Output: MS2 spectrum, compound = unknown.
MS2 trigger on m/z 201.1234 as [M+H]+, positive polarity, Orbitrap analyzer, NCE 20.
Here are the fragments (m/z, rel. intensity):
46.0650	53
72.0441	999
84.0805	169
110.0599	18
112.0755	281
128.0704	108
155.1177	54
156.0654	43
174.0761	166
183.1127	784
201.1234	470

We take [M+H]+, so the intact neutral weighs 201.1234 - 1.0073 = 200.1161 Da.
Within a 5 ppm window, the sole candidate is C9H16N2O3 (error +0.2 ppm, RDBE 3).
Peak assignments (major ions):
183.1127 C9H15N2O2+, loss of water (H2O)
156.0654 C7H10NO3+, loss of dimethylamine or ethylamine (C2H7N)
155.1177 C8H15N2O+, loss of formic acid (or H2O + CO) (CH2O2)
128.0704 C6H10NO2+, loss of C3H7NO
112.0755 C6H10NO+, loss of C3H7NO2
84.0805 C5H10N+, loss of C4H7NO3; tetrahydropyridinium (piperidine type)
72.0441 C3H6NO+, loss of C6H11NO2
46.0650 C2H8N+, loss of C7H9NO3
Suggested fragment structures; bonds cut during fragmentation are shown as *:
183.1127 *C(=O)C1CCCN(C(=O)N(C)C)C1
156.0654 *C(=O)N1CCCC(C(=O)O)C1
155.1177 *C1CCCN(C(=O)N(C)C)C1
128.0704 *N1CCCC(C(=O)O)C1
Answer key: 1-(dimethylcarbamoyl)piperidine-3-carboxylic acid (C9H16N2O3); SMILES CN(C)C(=O)N1CCCC(C(=O)O)C1
